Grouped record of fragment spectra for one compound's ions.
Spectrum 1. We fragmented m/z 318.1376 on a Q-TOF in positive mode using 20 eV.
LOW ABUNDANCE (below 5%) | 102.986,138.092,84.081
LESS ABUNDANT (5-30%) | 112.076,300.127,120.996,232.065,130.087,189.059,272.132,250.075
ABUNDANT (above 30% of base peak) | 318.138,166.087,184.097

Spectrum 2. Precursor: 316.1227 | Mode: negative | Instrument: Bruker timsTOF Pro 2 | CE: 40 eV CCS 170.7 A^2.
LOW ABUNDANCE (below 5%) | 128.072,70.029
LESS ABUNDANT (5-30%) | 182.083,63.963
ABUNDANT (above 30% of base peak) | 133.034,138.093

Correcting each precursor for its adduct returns 317.1303 from 318.1376 as [M+H]+, 317.1300 from 316.1227 as [M-H]-.
- Deduce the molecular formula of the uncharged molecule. C14H23NO5S
- Which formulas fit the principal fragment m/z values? from the [M+H]+ precursor, 300.127 C14H22NO4S+; 184.097 C9H14NO3+; 166.087 C9H12NO2+; 120.996 C3H5O3S+; 112.076 C6H10NO+
- Can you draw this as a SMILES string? O=C(O)C1CCCN(C(=O)CCS(=O)(=O)C2CCCC2)C1
- What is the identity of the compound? 1-[3-(cyclopentanesulfonyl)propanoyl]piperidine-3-carboxylic acid
